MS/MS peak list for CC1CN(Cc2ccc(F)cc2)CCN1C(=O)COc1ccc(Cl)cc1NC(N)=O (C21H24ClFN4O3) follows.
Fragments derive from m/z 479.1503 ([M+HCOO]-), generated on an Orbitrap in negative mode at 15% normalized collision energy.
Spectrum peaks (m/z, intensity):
Mz = np.array([41.9983, 182.0011, 433.1423])
intensity = np.array([4, 6, 100])
ion = ["CNO-", "C8H5ClNO2-", ""]
